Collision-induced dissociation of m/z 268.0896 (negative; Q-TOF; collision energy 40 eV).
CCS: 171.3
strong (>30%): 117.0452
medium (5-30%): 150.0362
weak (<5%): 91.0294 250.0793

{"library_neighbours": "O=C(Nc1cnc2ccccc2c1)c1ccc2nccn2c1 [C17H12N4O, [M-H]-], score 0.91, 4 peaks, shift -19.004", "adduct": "[M-H]-", "formula": "C15H12FN3O", "fragments": "250.0793 C15H9FN3-, 150.0362 C8H5FNO-, 117.0452 C7H5N2-", "rdbe": "11", "groups": "amide, benzene ring, pyridine, imidazole, aryl fluoride", "smiles": "Cc1cc(F)ccc1NC(=O)c1ccc2nccn2c1"}
